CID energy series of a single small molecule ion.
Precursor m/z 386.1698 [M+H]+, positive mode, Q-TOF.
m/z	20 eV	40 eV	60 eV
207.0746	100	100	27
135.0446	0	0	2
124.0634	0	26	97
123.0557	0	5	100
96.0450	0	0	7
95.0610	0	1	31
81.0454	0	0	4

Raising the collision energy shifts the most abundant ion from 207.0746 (C8H10F3N2O+) to 123.0557 (C6H7N2O+).
Annotate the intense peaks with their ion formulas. 207.0746 C8H10F3N2O+; 124.0634 C6H8N2O+; 123.0557 C6H7N2O+. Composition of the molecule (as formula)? C18H22F3N3O3. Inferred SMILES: CCN(Cc1ccc2c(c1)OCO2)Cc1c(C)nn(C)c1OCC(F)(F)F.
